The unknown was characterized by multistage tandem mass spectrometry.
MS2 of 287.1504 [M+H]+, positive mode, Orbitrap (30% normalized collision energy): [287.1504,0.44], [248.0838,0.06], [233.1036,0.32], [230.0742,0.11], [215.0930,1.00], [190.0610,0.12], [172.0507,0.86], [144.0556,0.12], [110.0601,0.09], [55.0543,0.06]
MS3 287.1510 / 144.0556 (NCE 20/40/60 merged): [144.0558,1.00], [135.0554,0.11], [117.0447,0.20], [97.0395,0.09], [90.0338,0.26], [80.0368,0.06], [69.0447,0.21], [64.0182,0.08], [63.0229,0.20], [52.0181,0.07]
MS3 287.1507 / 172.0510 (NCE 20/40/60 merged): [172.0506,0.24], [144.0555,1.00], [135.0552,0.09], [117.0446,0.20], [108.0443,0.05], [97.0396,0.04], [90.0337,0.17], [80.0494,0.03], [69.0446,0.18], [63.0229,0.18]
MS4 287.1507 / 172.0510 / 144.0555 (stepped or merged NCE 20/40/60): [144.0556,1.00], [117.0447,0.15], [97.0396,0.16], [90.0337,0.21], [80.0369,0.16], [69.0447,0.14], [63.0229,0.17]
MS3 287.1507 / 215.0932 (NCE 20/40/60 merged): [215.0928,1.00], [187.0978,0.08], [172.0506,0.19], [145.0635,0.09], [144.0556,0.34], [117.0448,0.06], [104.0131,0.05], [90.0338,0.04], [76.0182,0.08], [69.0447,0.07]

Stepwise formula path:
C15H19N4O2+, minus C7H13NO2 gives C8H6N3+
C15H19N4O2+, minus C6H13NO gives C9H6N3O+, minus CO gives C8H6N3+
C15H19N4O2+, minus C4H8O gives C11H11N4O+
formula	C15H18N4O2
smiles	CC1CCOCCN1C(=O)c1ccnc(-n2cccn2)c1
